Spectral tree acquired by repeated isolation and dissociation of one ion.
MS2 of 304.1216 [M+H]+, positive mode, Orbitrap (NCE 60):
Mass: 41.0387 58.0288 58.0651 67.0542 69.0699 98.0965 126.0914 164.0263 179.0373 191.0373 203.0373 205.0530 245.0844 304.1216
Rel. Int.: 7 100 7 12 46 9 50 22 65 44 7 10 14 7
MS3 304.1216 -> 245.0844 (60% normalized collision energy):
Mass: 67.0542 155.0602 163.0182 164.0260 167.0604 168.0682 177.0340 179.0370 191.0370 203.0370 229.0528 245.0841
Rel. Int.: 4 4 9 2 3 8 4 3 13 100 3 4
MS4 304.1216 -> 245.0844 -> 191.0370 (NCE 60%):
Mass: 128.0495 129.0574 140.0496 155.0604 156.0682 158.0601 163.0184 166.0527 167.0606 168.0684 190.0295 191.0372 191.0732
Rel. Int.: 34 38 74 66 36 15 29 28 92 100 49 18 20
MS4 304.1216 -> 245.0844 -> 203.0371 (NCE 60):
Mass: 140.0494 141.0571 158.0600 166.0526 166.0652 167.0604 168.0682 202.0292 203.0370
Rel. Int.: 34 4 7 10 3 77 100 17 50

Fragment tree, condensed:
C16H19ClN3O+ -(C2H5NO)-> C14H14ClN2+ -(C4H6)-> C10H8ClN2+
C16H19ClN3O+ -(C2H5NO)-> C14H14ClN2+ -(C3H6)-> C11H8ClN2+
{"formula": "C16H18ClN3O", "smiles": "c1cc(N2CCC(C(=O)NC)CC2)c2cccc(Cl)c2n1"}
